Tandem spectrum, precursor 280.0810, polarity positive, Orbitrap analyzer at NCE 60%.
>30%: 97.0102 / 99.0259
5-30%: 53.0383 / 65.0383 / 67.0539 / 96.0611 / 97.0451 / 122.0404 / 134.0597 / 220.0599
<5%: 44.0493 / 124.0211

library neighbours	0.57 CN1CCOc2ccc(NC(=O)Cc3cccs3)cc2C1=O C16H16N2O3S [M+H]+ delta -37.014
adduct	[M+H-H2O]+
formula	C12H16BNO5S
groups	carboxylic acid, amide, thiophene
smiles	O=C(O)CC1CCC(NC(=O)Cc2cccs2)B(O)O1
name	Vaborbactam
